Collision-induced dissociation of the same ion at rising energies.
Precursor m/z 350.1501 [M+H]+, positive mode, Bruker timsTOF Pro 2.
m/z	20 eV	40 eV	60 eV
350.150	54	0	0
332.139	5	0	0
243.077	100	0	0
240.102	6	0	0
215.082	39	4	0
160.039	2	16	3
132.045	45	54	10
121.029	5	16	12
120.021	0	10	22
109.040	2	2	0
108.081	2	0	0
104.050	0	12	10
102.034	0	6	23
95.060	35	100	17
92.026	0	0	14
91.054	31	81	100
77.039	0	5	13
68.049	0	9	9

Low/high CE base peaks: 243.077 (C13H11N2O3+) / 91.054 (C7H7+).
1. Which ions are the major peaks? 243.077 C13H11N2O3+; 215.082 C12H11N2O2+; 160.039 C9H6NO2+; 132.045 C8H6NO+; 121.029 C7H5O2+; 104.050 C7H6N+; 102.034 C7H4N+; 95.060 C5H7N2+
2. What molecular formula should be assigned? C20H19N3O3
3. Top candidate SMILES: c1(OCc2nc(C3CC3)no2)ccccc1C(=O)NCc1ccccc1
